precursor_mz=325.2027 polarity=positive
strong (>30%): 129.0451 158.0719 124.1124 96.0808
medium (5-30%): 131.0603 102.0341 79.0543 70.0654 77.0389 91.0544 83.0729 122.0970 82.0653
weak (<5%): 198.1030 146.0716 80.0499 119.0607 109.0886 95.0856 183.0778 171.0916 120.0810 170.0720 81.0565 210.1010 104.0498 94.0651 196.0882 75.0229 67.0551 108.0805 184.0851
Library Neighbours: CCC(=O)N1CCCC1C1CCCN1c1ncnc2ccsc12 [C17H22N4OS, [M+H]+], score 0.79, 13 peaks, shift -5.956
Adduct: [M+H]+
Formula: C19H24N4O
Fragments: 158.0719 C9H8N3+, 129.0451 C8H5N2+, 124.1124 C8H14N+
Rdbe: 10
Smiles: O=C(CC)N1CCCC1C1CCCN1c1cnc2ccccc2n1
Instrument: Bruker timsTOF Pro 2
Collision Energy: 60 eV
Ccs: 176.1
